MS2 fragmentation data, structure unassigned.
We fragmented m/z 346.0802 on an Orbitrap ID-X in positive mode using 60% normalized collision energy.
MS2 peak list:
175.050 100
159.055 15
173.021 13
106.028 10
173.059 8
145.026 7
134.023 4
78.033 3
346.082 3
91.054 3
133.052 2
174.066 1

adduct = [M+H]+
neutral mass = 345.0725
precursor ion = C17H11F3N3O2+
fragments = 145.026 C7H4F3+
formula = C17H10F3N3O2
rdbe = 13
groups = benzene ring, trifluoromethyl
smiles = Cc1nc2cc(-c3noc(-c4ccccc4C(F)(F)F)n3)ccc2o1
